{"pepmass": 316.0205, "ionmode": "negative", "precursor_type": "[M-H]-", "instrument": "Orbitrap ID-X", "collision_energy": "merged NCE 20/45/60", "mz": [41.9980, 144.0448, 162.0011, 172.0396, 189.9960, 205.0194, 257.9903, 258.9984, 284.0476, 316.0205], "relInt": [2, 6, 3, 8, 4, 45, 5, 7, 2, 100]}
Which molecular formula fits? C16H12ClNO2S. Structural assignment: Cn1c(=O)c(Sc2ccc(Cl)cc2)c(O)c2ccccc21.
